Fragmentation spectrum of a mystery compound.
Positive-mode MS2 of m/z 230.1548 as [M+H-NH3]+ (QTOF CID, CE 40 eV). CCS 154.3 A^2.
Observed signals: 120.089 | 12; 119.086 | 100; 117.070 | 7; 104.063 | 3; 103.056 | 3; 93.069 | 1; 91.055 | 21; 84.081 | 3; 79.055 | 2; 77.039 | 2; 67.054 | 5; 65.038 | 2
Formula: C15H22N2O
Name: N-(2-amino-2-cyclopropylethyl)-2-(2,5-dimethylphenyl)acetamide
Smiles: Cc1ccc(C)c(CC(=O)NCC(N)C2CC2)c1
